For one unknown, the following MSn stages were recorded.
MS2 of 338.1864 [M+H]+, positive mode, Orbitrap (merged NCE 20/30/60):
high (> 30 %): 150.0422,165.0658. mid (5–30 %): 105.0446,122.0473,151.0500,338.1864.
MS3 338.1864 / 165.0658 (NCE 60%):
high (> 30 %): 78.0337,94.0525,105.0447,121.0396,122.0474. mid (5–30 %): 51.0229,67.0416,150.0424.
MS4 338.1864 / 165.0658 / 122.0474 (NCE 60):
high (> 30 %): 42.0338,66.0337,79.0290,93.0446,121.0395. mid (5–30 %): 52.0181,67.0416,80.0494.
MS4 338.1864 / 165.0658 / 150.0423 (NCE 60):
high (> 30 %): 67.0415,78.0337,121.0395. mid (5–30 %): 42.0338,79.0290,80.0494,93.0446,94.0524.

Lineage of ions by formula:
C20H24N3O2+, minus C12H15N gives C8H9N2O2+, minus C2H3O gives C6H6N2O+
C20H24N3O2+, minus C12H15N gives C8H9N2O2+, minus CH3 gives C7H6N2O2+
Formula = C20H23N3O2
Smiles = COc1ccc(NC(=O)N2CC3(CCC3)C2c2ccccc2)c(C)n1
